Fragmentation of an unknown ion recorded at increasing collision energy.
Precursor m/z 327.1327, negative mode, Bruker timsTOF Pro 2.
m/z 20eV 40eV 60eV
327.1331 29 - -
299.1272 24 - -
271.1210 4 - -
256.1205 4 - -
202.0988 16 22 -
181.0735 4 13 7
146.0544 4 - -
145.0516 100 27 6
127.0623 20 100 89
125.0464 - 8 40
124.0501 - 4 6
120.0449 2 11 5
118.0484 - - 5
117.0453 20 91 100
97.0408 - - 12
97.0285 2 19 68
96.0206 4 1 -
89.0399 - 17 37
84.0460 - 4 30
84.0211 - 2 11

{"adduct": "[M-H]-", "fragments": "181.0735 C7H9N4O2-; 145.0516 C7H5N4-; 127.0623 C4H7N4O-; 125.0464 C4H5N4O-; 84.0460 C4H6NO-; 84.0211 C2H2N3O-", "formula": "C14H16N8O2", "smiles": "CC(C(=O)N(C)Cc1n[nH]c(=O)[nH]1)n1nnc(-c2ccccc2)n1"}
